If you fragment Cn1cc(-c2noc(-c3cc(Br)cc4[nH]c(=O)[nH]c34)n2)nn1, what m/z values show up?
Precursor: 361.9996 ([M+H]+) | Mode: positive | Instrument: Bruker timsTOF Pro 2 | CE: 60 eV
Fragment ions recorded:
high, above 30% of base peak: 182.9558. mid, 5-30%: 103.0296 / 155.9451 / 183.9398 / 208.9345 / 210.9498 / 238.9446. low, below 5%: 207.9516.
